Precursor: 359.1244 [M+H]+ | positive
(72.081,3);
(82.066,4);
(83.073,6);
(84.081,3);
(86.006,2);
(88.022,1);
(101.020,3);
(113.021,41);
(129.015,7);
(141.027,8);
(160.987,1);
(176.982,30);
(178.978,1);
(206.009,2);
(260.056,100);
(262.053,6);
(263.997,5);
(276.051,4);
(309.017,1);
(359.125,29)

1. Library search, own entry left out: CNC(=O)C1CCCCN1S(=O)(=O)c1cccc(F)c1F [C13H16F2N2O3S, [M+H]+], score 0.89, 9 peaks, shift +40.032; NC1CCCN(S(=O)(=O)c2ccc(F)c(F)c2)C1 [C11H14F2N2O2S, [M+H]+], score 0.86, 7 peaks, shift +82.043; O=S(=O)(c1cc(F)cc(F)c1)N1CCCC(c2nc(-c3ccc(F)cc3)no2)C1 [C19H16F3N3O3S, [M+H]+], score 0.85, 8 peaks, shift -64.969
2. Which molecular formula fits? C16H20F2N2O3S
3. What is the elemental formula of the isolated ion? C16H21F2N2O3S+
4. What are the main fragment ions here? 276.051 C11H12F2NO3S+; 260.056 C11H12F2NO2S+; 176.982 C6H3F2O2S+; 113.021 C6H3F2+; 84.081 C5H10N+; 83.073 C5H9N+; 82.066 C5H8N+; 72.081 C4H10N+
5. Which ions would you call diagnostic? 84.081 = tetrahydropyridinium (piperidine type)
6. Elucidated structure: O=C(C1CCCCN1S(=O)(=O)c1cc(F)ccc1F)N1CCCC1
7. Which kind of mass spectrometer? Bruker timsTOF Pro 2
8. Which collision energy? 20/40/60 eV combined
9. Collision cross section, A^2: 172.9
